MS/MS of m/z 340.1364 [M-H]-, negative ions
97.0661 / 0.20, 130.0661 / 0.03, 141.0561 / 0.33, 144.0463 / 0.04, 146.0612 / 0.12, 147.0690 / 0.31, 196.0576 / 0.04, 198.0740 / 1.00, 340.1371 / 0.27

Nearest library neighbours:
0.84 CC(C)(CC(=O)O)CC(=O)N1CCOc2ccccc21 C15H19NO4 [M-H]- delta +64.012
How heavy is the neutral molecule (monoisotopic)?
341.1439
Candidate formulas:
C17H21F2NO4 (-0.6 ppm), C15H21ClFN5O (+5.3 ppm), C10H24FN7OS2 (-9.1 ppm); 50 CHNOPSFCl formulas within 10 ppm
Which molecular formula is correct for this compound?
C17H21F2NO4
What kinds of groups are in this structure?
carboxylic acid, amide, benzene ring
Translate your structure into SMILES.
CC(C)(CC(=O)O)CC(=O)N1CCCc2cc(OC(F)F)ccc21
Instrument:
Bruker timsTOF Pro 2
Energy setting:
stepped 20/40/60 eV
Collision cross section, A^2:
181.8
